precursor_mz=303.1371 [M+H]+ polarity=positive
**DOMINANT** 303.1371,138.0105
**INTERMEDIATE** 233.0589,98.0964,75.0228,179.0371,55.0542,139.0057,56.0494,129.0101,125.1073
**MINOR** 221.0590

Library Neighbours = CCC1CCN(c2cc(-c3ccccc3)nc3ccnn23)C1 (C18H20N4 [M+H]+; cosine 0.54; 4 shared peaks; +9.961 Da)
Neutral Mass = 302.1298
Candidate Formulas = C16H19ClN4 (0.0 ppm), C12H24ClFO5 (+0.6 ppm), C16H18F4O (+1.5 ppm), C8H23ClN6O2S (+2.2 ppm); 17 CHNOPSFCl formulas within 5 ppm
Formula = C16H19ClN4
Groups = benzene ring; piperidine; aryl chloride
Smiles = Cc1nnc(-c2cccc(Cl)c2)nc1N1CCC(C)CC1
Instrument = Orbitrap ID-X, MSn scans merged into one pseudo-MS2
Collision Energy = stepped or merged NCE 20/40/60
